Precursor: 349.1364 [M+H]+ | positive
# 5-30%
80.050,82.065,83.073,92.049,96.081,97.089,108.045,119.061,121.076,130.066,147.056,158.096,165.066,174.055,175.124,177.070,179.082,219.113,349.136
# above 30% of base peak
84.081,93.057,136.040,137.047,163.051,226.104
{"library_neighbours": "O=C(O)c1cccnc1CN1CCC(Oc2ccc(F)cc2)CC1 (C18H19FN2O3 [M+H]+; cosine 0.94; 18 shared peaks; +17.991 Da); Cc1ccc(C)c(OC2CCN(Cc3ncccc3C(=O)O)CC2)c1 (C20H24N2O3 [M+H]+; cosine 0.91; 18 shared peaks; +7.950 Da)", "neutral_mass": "348.1285", "candidate_formulas": "C20H22ClFO2 (-0.3 ppm), C18H18F2N2O3 (+1.7 ppm), C13H22ClFN6S (-2.3 ppm), C16H26FO3PS (-9.5 ppm); 84 CHNOPSFCl formulas within 10 ppm", "formula": "C18H18F2N2O3", "fragments": "226.104 C12H14F2NO+; 219.113 C12H15N2O2+; 137.047 C7H7NO2+; 136.040 C7H6NO2+; 121.076 C7H9N2+; 97.089 C6H11N+; 93.057 C6H7N+; 84.081 C5H10N+", "diagnostic_ions": "84.081 = tetrahydropyridinium (piperidine type)", "rdbe": "10", "smiles": "O=C(O)c1cccnc1CN1CCC(Oc2ccc(F)cc2F)CC1", "instrument": "Bruker timsTOF Pro 2", "collision_energy": "40 eV", "ccs": "180.1"}
